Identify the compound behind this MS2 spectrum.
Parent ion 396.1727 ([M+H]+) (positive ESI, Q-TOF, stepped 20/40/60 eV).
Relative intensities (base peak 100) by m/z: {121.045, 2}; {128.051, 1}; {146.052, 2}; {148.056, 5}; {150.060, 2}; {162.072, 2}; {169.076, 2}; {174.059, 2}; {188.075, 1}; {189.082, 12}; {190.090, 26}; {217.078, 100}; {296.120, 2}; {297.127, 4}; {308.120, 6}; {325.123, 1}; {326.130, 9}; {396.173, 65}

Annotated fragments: 326.130 C18H17FN3O2+; 308.120 C18H15FN3O+; 217.078 C12H10FN2O+; 190.090 C11H11FN2+; 189.082 C11H10FN2+. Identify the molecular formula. C22H22FN3O3. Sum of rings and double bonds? 13. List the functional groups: amide; benzene ring; pyrazole; aryl fluoride. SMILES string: Cc1cc(C)n(-c2ccc(C(=O)Nc3ccccc3OC3CCOC3)cc2F)n1.
